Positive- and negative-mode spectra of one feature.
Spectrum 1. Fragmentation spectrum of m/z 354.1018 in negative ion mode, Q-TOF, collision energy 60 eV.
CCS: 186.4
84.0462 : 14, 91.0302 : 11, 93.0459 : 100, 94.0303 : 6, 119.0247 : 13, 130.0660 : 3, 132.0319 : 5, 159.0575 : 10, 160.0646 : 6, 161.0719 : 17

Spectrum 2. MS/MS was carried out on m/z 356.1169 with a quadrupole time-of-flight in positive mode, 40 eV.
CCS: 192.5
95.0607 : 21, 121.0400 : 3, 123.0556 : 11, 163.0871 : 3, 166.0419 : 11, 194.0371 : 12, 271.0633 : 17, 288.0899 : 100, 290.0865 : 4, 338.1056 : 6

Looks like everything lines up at 355.1091 from 354.1018 as [M-H]-; 355.1096 from 356.1169 as [M+H]+ neutral.
Formula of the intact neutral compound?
C19H18ClN3O2
Which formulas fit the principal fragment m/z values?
from the [M-H]- precursor, 161.0719 C9H9N2O-, 119.0247 C6H3N2O-, 93.0459 C5H5N2-, 91.0302 C5H3N2-, 84.0462 C4H6NO-
Structure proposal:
C(=O)(Nc1cc(C(=O)N2CCc3c(Cl)cccc3C2)ccn1)C1CC1
